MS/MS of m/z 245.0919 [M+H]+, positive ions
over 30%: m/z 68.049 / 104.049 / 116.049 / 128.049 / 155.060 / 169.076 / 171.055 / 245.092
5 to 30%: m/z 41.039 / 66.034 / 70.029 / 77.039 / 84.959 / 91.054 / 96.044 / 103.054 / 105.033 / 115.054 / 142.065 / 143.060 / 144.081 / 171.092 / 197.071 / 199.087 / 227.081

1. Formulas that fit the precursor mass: C11H14F2N2S (+0.2 ppm), C13H12N2O3 (-0.7 ppm), C9H16F3O2P (+2.6 ppm), C8H12F4N2O2 (+4.6 ppm), C7H18Cl2N4O (-4.7 ppm); 11 CHNOPSFCl formulas within 5 ppm
2. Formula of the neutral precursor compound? C13H12N2O3
3. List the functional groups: carboxylic acid, benzene ring, imidazole
4. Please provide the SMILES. O=C(O)c1nc(-c2ccccc2)n2c1COCC2
5. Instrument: Orbitrap ID-X
6. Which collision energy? NCE 60
